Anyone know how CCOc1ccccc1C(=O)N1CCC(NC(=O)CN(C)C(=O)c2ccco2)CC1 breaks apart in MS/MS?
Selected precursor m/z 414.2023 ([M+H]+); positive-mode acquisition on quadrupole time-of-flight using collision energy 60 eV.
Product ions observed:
65.0389 5
77.0388 8
91.0548 7
93.0342 17
93.0703 9
95.0133 72
103.0550 14
121.0292 100
121.0656 35
131.0499 17
138.0557 3
149.0603 7
